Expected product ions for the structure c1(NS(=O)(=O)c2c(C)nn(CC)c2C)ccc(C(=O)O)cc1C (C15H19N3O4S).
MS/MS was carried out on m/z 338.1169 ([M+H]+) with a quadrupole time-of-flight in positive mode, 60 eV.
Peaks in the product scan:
m/z 68.0503 3%; 79.0544 3% [C6H7+]; 80.0498 5% [C5H6N+]; 81.0449 3%; 81.0580 4%; 82.0654 2%; 91.0544 4% [C7H7+]; 95.0610 12% [C5H7N2+]; 96.0687 11% [C5H8N2+]; 106.0658 9% [C7H8N+]; 108.0817 9% [C7H10N+]; 109.0770 100% [C6H9N2+]; 123.0924 4% [C7H11N2+]; 124.1003 31% [C7H12N2+]; 134.0610 9% [C8H8NO+]; 150.0557 2% [C8H8NO2+].
